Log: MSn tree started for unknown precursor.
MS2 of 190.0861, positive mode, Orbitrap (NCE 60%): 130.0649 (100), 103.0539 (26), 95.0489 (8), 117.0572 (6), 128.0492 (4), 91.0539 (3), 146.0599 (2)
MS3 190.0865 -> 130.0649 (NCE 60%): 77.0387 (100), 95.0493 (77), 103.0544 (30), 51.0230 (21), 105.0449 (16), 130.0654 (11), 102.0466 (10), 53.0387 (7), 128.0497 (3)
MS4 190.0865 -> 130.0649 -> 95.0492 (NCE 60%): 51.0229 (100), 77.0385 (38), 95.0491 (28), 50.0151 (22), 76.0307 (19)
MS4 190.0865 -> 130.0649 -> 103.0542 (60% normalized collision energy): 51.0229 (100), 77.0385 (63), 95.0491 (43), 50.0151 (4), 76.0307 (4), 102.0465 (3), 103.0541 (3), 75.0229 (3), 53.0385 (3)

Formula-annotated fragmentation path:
C11H12NO2+ -(C2H4O2)-> C9H8N+ -(CHN)-> C8H7+
What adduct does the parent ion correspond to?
[M+H]+
Molecular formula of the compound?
C11H11NO2
Connectivity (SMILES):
O=C(O)CCn1ccc2ccccc21
Known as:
3-(1H-indol-1-yl)propanoic acid
